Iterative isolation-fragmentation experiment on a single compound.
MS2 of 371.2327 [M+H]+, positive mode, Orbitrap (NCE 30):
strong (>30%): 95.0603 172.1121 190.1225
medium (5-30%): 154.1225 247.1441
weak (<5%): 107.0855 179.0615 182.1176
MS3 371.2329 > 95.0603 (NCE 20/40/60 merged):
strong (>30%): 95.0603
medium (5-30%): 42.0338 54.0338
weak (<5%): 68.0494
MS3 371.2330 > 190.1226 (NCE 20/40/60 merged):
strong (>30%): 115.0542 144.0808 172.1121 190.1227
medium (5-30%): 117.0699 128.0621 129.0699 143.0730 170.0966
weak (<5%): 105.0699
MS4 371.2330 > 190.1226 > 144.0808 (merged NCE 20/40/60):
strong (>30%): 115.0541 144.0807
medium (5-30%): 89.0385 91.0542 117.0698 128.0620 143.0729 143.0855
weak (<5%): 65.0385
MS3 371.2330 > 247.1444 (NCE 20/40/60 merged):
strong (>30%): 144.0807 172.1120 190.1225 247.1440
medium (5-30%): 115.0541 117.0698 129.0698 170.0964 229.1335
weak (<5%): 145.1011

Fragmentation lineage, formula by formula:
C22H31N2O3+ -(C17H24O3)-> C5H7N2+
C22H31N2O3+ -(C10H15NO2)-> C12H16NO+ -(C2H6O)-> C10H10N+
C22H31N2O3+ -(C8H12O)-> C14H19N2O2+
1. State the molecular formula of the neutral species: C22H30N2O3
2. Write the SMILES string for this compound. C1CCC2(CN1C(=O)CNC(=O)CCC1CCCC1)OCc1ccccc12
